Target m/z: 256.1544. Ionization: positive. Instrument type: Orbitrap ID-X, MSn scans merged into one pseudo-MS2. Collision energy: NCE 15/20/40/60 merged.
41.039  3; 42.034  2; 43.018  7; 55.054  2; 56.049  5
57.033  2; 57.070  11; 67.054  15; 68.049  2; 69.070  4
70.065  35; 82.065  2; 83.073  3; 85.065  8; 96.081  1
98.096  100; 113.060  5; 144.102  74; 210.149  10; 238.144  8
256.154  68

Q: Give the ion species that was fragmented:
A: [M+H]+
Q: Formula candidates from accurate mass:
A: C13H21NO4 (+0.3 ppm), C11H23F2NOS (+1.1 ppm), C10H22FNO5 (-4.2 ppm), C7H22N5O3P (+4.3 ppm), C14H17N5 (-5.0 ppm); 6 CHNOPSFCl formulas within 5 ppm
Q: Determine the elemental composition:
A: C13H21NO4
Q: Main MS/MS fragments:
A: 144.102 C7H14NO2+, 98.096 C6H12N+, 70.065 C4H8N+
Q: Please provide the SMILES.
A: CC1CCCN(C(=O)C2CCCOC2)C1C(=O)O
